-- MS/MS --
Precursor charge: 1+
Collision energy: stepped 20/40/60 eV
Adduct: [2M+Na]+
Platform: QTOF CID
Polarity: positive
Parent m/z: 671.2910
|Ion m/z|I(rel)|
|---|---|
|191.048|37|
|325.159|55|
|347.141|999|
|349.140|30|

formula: C16H24N2O3S
rdbe: 6
smiles: C1CCNC(=O)C(NS(=O)(=O)c2c(C)c(C)cc(C)c2C)C1
